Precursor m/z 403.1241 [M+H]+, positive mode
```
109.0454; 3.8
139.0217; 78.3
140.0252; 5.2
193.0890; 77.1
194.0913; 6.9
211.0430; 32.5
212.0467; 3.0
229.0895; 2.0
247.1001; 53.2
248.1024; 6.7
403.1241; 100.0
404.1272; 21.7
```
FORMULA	C19H19FN4O3S
DIAGNOSTIC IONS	109.0454 = fluorobenzyl
GROUPS	amide; sulfone; benzene ring; aryl fluoride
NAME	N-{1-[(3-fluorophenyl)methyl]-1H-1,2,4-triazol-3-yl}-3-(4-methylbenzenesulfonyl)propanamide
SMILES	Cc1ccc(S(=O)(=O)CCC(=O)Nc2ncn(Cc3cccc(F)c3)n2)cc1
INSTRUMENT	Bruker timsTOF Pro 2
COLLISION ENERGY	20 eV
CCS	200.1
